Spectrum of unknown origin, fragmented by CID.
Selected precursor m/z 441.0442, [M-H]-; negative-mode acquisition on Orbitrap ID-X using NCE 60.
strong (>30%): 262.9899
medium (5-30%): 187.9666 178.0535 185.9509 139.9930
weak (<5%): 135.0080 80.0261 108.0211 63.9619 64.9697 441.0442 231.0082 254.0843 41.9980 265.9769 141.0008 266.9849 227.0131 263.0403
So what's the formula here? C19H20Cl2N2O4S. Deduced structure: CC1CN(S(=O)(=O)c2ccc(C(=O)Nc3cc(Cl)cc(Cl)c3)cc2)CC(C)O1.
